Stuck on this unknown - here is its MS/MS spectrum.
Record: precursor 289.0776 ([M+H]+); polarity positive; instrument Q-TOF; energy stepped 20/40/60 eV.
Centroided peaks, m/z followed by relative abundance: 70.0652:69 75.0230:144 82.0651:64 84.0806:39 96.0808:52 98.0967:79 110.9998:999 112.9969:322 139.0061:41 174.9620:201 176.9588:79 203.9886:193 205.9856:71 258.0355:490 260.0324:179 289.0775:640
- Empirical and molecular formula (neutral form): C12H17ClN2O2S
- Molecular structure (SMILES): CNCC1CCCN1S(=O)(=O)c1cccc(Cl)c1
